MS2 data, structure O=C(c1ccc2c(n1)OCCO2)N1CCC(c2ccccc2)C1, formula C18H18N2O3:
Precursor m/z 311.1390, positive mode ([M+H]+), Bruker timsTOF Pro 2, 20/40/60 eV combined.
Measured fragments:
strong (30-100%): 136.040 [C7H6NO2+] / 164.035 [C8H6NO3+] / 311.140 [C18H19N2O3+]
medium (5-30%): 80.013 [C4H2NO+]
weak (0-5%): 193.062 [C9H9N2O3+]
